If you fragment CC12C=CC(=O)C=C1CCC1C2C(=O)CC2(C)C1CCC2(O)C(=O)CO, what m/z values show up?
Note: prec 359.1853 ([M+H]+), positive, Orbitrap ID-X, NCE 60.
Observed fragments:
"43.0177","31" "C2H3O+"; "79.0539","30" "C6H7+"; "91.0539","48" "C7H7+"; "93.0696","28" "C7H9+"; "95.0489","26" "C6H7O+"; "105.0696","31" "C8H9+"; "119.0854","26" "C9H11+"; "121.0645","48" "C8H9O+"; "147.0803","100" "C10H11O+"; "159.0804","49" "C11H11O+"; "171.0804","81" "C12H11O+"; "222.1042","31" "C16H14O+"
